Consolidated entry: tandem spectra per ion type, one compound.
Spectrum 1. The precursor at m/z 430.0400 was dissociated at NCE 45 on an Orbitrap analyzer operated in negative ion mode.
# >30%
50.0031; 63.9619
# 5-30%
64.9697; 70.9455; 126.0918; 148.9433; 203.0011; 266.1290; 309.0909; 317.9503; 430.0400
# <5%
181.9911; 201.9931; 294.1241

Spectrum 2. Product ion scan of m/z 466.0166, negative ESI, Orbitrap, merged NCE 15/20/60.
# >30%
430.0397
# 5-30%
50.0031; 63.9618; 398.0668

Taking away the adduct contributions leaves 431.0473 from 430.0400 as [M-H]-; 431.0472 from 466.0166 as [M+Cl]-.
What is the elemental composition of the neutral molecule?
C17H19Cl2N3O4S
Which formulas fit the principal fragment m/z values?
from the [M-H]- precursor, 317.9503 C10H6Cl2N3O3S-; 203.0011 C10H4ClN2O-; 126.0918 C7H12NO-; 64.9697 HO2S-; 63.9619 O2S-
Structure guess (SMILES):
O=c1c(Cl)c(Cl)cnn1-c1ccc(S(=O)(=O)NC2CCC(CO)CC2)cc1
